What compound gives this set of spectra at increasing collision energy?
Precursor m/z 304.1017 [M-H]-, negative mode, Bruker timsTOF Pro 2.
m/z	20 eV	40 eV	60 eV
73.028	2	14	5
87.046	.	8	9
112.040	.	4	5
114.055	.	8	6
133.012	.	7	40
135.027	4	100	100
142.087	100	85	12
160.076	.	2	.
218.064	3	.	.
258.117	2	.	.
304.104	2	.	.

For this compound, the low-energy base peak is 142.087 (C7H12NO2-) and the high-energy base peak is 135.027 (C8H7S-).
{"formula": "C16H19NO3S", "smiles": "CC(CN(C(=O)C1CSc2ccccc21)C1CC1)C(=O)O"}
